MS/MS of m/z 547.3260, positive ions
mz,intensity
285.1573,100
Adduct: [2M+Na]+
Formula: C15H22N2O2
Fragments: 285.1573 C15H22N2NaO2+
Instrument: Bruker timsTOF Pro 2
Collision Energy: stepped 20/40/60 eV
Ccs: 237.4
